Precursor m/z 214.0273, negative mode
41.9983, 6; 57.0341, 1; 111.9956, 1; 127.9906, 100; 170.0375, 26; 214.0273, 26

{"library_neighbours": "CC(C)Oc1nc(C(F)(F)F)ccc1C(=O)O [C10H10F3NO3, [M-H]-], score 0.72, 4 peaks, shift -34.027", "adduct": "[M-H]-", "formula": "C9H10ClNO3", "fragments": "170.0375 C8H9ClNO-, 127.9906 C5H3ClNO-", "groups": "carboxylic acid, pyridine, aryl chloride", "smiles": "CC(C)Oc1ncc(C(=O)O)cc1Cl", "name": "5-Chloro-6-isopropoxynicotinic acid", "instrument": "Orbitrap ID-X, MSn scans merged into one pseudo-MS2", "collision_energy": "NCE 15/20/30/40/60 merged"}
